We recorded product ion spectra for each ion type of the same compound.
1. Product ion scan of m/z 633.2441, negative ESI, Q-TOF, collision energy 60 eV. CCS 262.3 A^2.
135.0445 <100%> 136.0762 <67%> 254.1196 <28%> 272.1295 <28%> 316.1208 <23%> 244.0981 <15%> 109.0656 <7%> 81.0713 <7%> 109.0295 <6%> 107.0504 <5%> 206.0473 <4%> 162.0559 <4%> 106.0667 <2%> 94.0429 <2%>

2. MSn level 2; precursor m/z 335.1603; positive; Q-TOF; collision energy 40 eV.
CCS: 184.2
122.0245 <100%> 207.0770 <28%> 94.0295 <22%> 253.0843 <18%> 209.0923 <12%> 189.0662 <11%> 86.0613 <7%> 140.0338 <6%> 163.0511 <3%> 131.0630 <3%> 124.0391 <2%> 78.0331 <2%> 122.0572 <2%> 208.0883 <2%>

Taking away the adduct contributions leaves 317.1257 from 633.2441 as [2M-H]-, 317.1265 from 335.1603 as [M+NH4]+.
MolecularFormula:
C17H19NO5
Main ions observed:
from the [M+NH4]+ precursor, 122.0245 C6H4NO2+, 94.0295 C5H4NO+
What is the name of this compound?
3-(5-ethyl-4-methylfuran-2-amido)-5-(methoxymethyl)benzoic acid
Proposed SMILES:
CCc1oc(C(=O)Nc2cc(COC)cc(C(=O)O)c2)cc1C
